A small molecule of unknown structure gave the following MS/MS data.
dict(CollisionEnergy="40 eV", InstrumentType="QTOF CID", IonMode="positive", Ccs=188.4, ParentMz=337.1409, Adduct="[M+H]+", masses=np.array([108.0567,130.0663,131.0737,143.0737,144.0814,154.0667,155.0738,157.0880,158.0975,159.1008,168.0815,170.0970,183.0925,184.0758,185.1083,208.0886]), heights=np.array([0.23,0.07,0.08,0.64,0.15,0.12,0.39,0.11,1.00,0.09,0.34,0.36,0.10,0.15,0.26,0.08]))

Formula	C17H16N6O2
Smiles	Cc1c(C(=O)O)nnn1-c1cccc2c1CCN(c1cnccn1)C2
